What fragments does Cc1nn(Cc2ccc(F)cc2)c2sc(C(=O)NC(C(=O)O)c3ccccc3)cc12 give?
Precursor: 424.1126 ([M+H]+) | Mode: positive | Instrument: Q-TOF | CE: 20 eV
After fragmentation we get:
{"m_z": [109.045, 165.012, 214.104, 247.071, 249.068, 273.050, 275.048, 424.113],
 "RelativeIntensity": [55, 14, 2, 100, 7, 27, 2, 56],
 "annotation": ["C7H6F+", "", "", "C13H12FN2S+", "", "C14H10FN2OS+", "", "C22H19FN3O3S+"]}
